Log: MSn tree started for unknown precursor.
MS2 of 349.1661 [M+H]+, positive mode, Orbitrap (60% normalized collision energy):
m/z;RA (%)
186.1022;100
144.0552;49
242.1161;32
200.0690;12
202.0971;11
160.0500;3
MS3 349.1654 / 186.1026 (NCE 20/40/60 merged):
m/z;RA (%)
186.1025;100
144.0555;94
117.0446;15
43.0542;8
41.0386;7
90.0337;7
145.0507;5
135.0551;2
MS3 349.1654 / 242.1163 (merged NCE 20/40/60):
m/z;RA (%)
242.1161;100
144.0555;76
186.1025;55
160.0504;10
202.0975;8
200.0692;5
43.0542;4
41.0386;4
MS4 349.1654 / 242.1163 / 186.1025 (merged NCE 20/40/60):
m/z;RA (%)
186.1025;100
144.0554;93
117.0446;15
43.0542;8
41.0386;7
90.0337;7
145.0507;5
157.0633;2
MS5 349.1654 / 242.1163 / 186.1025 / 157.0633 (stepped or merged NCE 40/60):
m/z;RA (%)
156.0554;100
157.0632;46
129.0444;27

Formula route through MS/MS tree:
C20H21N4O2+, minus C7H7O gives C13H14N4O+
Formula: C20H20N4O2
Smiles: CCCn1cnc2cc(-c3noc(COc4cccc(C)c4)n3)ccc21
Name: 5-{5-[(3-METHYLPHENOXY)METHYL]-1,2,4-OXADIAZOL-3-YL}-1-PROPYL-1H-1,3-BENZODIAZOLE
